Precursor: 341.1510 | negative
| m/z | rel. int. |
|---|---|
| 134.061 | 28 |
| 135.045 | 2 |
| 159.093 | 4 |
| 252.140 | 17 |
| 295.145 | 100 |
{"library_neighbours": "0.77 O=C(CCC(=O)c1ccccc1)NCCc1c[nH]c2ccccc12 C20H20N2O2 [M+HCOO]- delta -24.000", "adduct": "[M+HCOO]-", "candidate_formulas": "C18H20N2O2 (+1.1 ppm), C8H18F2N8O2 (+2.4 ppm), C15H21FN2O3 (-2.8 ppm), C17H25ClO2 (-5.1 ppm), C10H25ClN6S (-7.4 ppm); 24 CHNOPSFCl formulas within 10 ppm", "formula": "C18H20N2O2", "precursor_ion": "C19H21N2O4-", "fragments": "295.145 C18H19N2O2-; 252.140 C17H18NO-; 134.061 C8H8NO-", "neutral_losses": "CH2O2 (formic acid from the adduct) to 295.145", "groups": "urea, benzene ring", "smiles": "C(NC(=O)NC1COc2ccccc21)c1ccccc1CC", "instrument": "Bruker timsTOF Pro 2", "collision_energy": "20 eV", "ccs": "185.9"}
